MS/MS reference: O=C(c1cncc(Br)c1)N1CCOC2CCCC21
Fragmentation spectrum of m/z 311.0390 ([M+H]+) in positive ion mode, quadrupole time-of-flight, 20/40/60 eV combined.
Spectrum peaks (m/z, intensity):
mz 311.0391, height 100
mz 185.9553, height 62
mz 126.0917, height 31
mz 157.9604, height 16
mz 130.9496, height 6
mz 155.9447, height 3
mz 79.0419, height 2
